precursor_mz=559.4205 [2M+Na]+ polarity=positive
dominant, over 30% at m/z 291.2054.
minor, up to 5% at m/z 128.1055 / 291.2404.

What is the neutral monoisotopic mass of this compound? 268.2151. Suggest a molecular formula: C15H28N2O2. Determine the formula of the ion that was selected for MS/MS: C30H56N4NaO4+. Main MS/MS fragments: 291.2054 C15H28N2NaO2+. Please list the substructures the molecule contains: amide, alcohol, tertiary amine, piperidine, long alkyl chain. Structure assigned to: 1-(azocan-1-yl)-2-[4-(hydroxymethyl)piperidin-1-yl]ethan-1-one. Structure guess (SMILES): O=C(CN1CCC(CO)CC1)N1CCCCCCC1. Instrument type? Bruker timsTOF Pro 2. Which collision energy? 60 eV. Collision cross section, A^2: 236.2.
